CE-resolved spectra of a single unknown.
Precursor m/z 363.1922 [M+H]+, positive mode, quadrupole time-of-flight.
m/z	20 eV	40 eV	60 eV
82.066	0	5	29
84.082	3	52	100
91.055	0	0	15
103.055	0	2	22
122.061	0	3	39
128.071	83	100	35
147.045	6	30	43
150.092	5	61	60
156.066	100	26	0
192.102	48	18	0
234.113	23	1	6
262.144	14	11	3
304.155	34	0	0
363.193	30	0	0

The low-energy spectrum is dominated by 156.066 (C7H10NO3+), the high-energy spectrum by 84.082 (C5H10N+).
FORMULA: C19H26N2O5
SMILES: CCOc1ccccc1C(CC(=O)N1CCC(C)(C(=O)O)C1)NC(C)=O
